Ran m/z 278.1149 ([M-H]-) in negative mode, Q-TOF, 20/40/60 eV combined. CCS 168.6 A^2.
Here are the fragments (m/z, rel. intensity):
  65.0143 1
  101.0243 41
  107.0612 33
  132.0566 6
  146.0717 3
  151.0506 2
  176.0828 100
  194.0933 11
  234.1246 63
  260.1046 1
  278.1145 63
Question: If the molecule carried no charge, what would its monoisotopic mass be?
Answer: 279.1219
Question: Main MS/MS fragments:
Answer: 234.1246 C12H16N3O2-, 194.0933 C9H12N3O2-, 176.0828 C9H10N3O-, 146.0717 C8H8N3-, 132.0566 C7H6N3-, 107.0612 C6H7N2-, 101.0243 C4H5O3-
Question: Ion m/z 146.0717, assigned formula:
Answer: C8H8N3-
Question: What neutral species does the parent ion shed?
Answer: CO2 (carbon dioxide) to 234.1246
Question: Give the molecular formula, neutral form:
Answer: C13H17N3O4
Question: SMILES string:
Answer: O=C(O)CC1COCCN1C(=O)c1cc(C2CC2)[nH]n1
